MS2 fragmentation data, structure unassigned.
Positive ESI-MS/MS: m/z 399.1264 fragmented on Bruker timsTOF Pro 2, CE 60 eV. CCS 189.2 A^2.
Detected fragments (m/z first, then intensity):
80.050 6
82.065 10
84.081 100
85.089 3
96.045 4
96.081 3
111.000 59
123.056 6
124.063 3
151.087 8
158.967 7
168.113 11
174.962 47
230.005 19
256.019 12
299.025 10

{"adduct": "[M+H]+", "formula": "C17H23ClN4O3S", "name": "5-(3-chlorobenzenesulfonyl)-1-(piperidin-4-yl)-octahydro-1H-imidazo[4,5-c]pyridin-2-one", "smiles": "O=C1NC2CN(S(=O)(=O)c3cccc(Cl)c3)CCC2N1C1CCNCC1"}
